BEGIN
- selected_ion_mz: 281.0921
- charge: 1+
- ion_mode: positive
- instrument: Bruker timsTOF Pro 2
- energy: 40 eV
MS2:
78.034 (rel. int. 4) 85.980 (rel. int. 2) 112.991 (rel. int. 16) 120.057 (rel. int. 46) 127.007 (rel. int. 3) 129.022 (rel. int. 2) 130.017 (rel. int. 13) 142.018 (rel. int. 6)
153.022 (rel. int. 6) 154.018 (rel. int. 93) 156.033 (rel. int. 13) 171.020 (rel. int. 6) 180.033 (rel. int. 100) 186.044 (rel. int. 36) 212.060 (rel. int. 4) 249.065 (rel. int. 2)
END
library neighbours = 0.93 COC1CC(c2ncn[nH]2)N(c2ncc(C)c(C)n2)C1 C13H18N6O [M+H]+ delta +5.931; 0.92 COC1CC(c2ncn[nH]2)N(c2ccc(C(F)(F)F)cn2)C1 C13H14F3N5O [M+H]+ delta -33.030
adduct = [M+H]+
neutral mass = 280.0839
formula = C11H13ClN6O
fragments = 186.044 C7H9ClN3O+, 180.033 C8H7ClN3+, 154.018 C6H5ClN3+, 130.017 C4H5ClN3+, 112.991 C4H2ClN2+
groups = methoxy, pyrrolidine, pyrimidine, aryl chloride
smiles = c1(N2CC(OC)CC2c2ncn[nH]2)ncc(Cl)cn1
name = 5-chloro-2-[(2S,4R)-4-methoxy-2-(1H-1,2,4-triazol-5-yl)pyrrolidin-1-yl]pyrimidine
